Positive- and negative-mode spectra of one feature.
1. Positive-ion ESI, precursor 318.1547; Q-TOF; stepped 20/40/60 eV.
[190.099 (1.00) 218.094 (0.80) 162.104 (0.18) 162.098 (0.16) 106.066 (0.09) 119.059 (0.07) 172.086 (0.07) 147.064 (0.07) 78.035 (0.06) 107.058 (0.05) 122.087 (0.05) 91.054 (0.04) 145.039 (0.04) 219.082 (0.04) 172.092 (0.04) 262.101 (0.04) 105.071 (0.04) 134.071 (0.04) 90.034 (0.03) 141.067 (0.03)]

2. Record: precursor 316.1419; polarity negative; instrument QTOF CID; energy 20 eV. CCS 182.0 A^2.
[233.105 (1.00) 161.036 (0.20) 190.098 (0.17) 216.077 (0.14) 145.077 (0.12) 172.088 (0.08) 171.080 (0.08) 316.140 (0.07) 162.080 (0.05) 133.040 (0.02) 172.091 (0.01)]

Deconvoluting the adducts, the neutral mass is 317.1474 from 318.1547 as [M+H]+, 317.1492 from 316.1419 as [M-H]-.
1. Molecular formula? C15H19N5O3
2. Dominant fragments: from the [M-H]- precursor, 233.105 C11H13N4O2-, 216.077 C11H10N3O2-, 190.098 C10H12N3O-, 172.088 C10H10N3-, 145.077 C9H9N2-
3. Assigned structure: O=C(NCC=C)NC(=O)Cn1nc(CC)c(CC)c(C#N)c1=O
4. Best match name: 1-[2-(5-cyano-3,4-diethyl-6-oxo-1,6-dihydropyridazin-1-yl)acetyl]-3-(prop-2-en-1-yl)urea
